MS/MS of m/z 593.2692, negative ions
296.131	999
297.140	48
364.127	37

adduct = [2M-H]-
formula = C15H20FNO4
precursor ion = C30H39F2N2O8-
instrument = Bruker timsTOF Pro 2
collision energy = 20 eV
